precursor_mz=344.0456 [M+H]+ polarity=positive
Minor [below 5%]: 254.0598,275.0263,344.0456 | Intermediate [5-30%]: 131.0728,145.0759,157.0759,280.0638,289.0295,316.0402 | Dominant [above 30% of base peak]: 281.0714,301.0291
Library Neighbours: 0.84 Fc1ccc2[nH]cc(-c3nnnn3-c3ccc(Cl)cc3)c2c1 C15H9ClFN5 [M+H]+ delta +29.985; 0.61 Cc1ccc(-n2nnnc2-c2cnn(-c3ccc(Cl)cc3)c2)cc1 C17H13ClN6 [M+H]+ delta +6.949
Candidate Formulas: C12H16Cl2FNO5 (-1.8 ppm), C14H15ClNO5P (+2.0 ppm), C19H9ClF3N (+2.2 ppm), C16H11Cl2N5 (-2.4 ppm), C13H11ClF5NO2 (-4.4 ppm); 59 CHNOPSFCl formulas within 5 ppm
Formula: C16H11Cl2N5
Precursor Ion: C16H12Cl2N5+
Rdbe: 13
Smiles: Cc1ccc2[nH]cc(-c3nnnn3-c3ccc(Cl)c(Cl)c3)c2c1
Instrument: Orbitrap ID-X
Collision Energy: 30% (normalized)
